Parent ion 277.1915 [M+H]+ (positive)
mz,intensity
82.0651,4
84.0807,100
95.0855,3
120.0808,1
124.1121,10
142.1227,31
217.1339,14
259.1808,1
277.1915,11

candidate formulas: C9H24N8S (-0.9 ppm), C16H24N2O2 (+1.6 ppm), C13H25FN2O3 (-2.5 ppm), C11H25ClN6 (+4.7 ppm); 5 CHNOPSFCl formulas within 5 ppm
formula: C16H24N2O2
fragments: 217.1339 C13H17N2O+, 142.1227 C8H16NO+, 124.1121 C8H14N+, 84.0807 C5H10N+, 82.0651 C5H8N+
smiles: Cc1ccccc1NC(=O)CN1CCCC1CC(C)O
instrument: Orbitrap ID-X
collision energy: NCE 30%
